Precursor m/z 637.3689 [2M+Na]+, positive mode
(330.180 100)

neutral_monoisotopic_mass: 307.1896. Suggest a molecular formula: C16H25N3O3. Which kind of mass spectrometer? Bruker timsTOF Pro 2. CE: 60 eV. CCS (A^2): 268.5.
